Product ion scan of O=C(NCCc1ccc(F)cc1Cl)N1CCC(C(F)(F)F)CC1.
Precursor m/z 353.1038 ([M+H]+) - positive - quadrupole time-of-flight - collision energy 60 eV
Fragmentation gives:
peaks:
- mz: 154.0848
  rel: 74
  assignment: "C6H11F3N+"
- mz: 121.0454
  rel: 31
- mz: 118.0472
  rel: 36
  assignment: "C5H6F2N+"
- mz: 117.0520
  rel: 35
  assignment: "C6H7F2+"
- mz: 102.0469
  rel: 26
  assignment: "C8H6+"
- mz: 101.0392
  rel: 58
- mz: 97.0456
  rel: 100
- mz: 77.0204
  rel: 25
  assignment: "C3H3F2+"
CCS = 171.8
